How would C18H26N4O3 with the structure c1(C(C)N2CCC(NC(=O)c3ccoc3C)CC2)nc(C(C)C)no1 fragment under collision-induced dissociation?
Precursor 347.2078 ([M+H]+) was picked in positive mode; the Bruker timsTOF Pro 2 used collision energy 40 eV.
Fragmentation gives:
m/z: 109.029 height: 100 assignment: C6H5O2+; m/z: 110.097 height: 10 assignment: C7H12N+; m/z: 164.071 height: 3 assignment: C9H10NO2+; m/z: 178.087 height: 47 assignment: C10H12NO2+; m/z: 192.103 height: 26 assignment: C11H14NO2+; m/z: 235.145 height: 81 assignment: C13H19N2O2+
Ion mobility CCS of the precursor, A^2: 187.8
